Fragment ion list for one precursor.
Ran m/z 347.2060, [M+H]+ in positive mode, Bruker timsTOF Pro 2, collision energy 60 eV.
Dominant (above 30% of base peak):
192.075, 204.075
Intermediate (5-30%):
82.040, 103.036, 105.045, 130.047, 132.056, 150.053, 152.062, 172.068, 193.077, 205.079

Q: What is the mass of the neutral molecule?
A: 346.1980
Q: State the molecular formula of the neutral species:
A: C16H25F3N4O
Q: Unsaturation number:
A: 5
Q: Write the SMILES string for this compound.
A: CCCCC(CC)C(=O)NCc1nnc2n1CCC(C(F)(F)F)C2
